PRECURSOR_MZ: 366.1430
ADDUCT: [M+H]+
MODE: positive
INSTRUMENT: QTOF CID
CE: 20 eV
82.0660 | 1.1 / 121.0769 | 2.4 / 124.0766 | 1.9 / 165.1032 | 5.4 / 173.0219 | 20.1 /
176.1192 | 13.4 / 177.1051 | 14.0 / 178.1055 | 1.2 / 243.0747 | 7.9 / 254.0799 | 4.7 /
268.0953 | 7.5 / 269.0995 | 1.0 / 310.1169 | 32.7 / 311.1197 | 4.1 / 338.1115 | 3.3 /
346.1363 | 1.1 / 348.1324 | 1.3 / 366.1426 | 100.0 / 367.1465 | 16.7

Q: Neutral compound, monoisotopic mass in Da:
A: 365.1351
Q: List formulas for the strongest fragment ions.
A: 338.1115 C16H15F3N3O2+; 310.1169 C15H15F3N3O+; 268.0953 C14H13F3NO+; 254.0799 C13H11F3NO+; 173.0219 C8H4F3O+
Q: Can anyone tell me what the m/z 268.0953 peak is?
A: C14H13F3NO+
Q: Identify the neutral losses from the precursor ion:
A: C2H4 (ethylene) to 338.1115
Q: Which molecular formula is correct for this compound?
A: C18H18F3N3O2
Q: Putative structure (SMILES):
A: CCc1nnc(C23CCC2CCN3C(=O)c2cccc(C(F)(F)F)c2)o1
